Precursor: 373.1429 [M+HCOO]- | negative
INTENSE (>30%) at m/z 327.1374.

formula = C16H17FN6O
precursor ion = C17H18FN6O3-
rdbe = 11
smiles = Cc1nc(N(C)CC2CN(c3ccc(C#N)cn3)C2)[nH]c(=O)c1F
instrument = Orbitrap ID-X
collision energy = NCE 15%
